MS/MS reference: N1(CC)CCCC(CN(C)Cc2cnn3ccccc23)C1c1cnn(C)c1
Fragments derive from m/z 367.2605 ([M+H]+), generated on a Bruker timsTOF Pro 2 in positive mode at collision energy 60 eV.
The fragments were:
# S, > 30 %
104.050, 131.061
# M, 5–30 %
78.034
CCS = 185.0
